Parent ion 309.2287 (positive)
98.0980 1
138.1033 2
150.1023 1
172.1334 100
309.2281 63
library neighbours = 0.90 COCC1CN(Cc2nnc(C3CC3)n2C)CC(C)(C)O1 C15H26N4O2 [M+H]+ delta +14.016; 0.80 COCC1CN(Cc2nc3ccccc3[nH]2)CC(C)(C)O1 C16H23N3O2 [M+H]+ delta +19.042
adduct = [M+H]+
candidate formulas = C16H28N4O2 (+0.6 ppm), C15H32O6 (+5.0 ppm), C14H27F3N4 (+8.6 ppm); 11 CHNOPSFCl formulas within 10 ppm
formula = C16H28N4O2
fragments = 172.1334 C9H18NO2+
smiles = CC1(C)CN(Cc2nnc(C3CCC3)n2C)CC(COC)O1
instrument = Bruker timsTOF Pro 2
collision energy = 20 eV
ccs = 178.2
